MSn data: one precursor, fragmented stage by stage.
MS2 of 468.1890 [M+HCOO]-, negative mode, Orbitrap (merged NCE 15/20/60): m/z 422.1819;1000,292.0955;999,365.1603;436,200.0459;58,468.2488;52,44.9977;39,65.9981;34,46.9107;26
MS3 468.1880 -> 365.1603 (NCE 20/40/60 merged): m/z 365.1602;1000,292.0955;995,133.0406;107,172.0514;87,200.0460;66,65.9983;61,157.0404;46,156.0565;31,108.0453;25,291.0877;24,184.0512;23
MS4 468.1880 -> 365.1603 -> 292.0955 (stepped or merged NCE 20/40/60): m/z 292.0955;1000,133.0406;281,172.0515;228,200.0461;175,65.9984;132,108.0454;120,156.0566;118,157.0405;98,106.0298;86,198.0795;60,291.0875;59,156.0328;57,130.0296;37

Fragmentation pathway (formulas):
C23H26N5O6- -(C3H5NO3)-> C20H21N4O3- -(C4H9O)-> C16H12N4O2-
Q: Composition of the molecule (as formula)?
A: C22H25N5O4
Q: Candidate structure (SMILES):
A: CNC(=O)Nc1cc(Oc2cncc(C)c2)c(-c2ccc(OCC(C)(C)O)nc2)cn1
